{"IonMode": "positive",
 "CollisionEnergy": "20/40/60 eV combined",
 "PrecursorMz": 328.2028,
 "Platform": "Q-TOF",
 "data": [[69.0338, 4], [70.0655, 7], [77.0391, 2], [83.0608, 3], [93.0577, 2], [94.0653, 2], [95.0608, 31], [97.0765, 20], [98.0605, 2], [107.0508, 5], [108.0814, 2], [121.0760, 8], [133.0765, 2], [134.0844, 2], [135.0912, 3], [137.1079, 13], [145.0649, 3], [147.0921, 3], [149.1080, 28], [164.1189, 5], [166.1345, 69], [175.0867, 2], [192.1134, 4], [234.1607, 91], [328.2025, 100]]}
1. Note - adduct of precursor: [M+H]+
2. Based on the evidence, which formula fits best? C19H25N3O2
3. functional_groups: amide, benzene ring, piperidine, pyrazole
4. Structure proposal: Cc1cc(C2CCCN(C(=O)CCCOc3ccccc3)C2)n[nH]1
5. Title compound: 1-[3-(5-methyl-1H-pyrazol-3-yl)piperidin-1-yl]-4-phenoxybutan-1-one
